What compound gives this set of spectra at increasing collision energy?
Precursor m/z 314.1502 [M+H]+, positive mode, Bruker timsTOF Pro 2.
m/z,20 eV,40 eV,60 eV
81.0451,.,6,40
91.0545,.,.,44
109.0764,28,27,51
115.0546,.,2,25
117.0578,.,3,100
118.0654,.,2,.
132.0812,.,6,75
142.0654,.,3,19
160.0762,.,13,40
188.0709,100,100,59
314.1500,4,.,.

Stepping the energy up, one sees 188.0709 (C11H10NO2+) lose its lead to 117.0578 (C8H7N+).
- Major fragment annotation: 188.0709 C11H10NO2+, 160.0762 C10H10NO+, 142.0654 C10H8N+, 132.0812 C9H10N+, 117.0578 C8H7N+, 115.0546 C9H7+, 109.0764 C6H9N2+, 91.0545 C7H7+
- Which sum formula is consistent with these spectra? C17H19N3O3
- Common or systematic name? 3-(1H-pyrazol-1-yl)propyl 1-methyl-2-oxo-1,2,3,4-tetrahydroquinoline-6-carboxylate
- Write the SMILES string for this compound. CN1C(=O)CCc2cc(C(=O)OCCCn3cccn3)ccc21
